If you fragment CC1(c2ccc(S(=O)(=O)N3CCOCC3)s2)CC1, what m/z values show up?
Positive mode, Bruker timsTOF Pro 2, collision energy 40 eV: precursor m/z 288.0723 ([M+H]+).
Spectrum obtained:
large (above 30% of base peak): 77.039 / 91.055 / 93.070 / 97.011 / 103.055 / 104.062 / 125.042 [C7H9S+] / 153.038.
CCS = 162.7
